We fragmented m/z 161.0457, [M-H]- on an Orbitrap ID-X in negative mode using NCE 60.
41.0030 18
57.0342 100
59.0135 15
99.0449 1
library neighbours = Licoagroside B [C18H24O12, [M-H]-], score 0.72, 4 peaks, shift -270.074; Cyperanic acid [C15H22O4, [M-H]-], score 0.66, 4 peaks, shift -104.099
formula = C6H10O5
fragments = 59.0135 C2H3O2-, 57.0342 C3H5O-, 41.0030 C2HO-
smiles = CC(O)(CC(=O)O)CC(=O)O
name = Meglutol
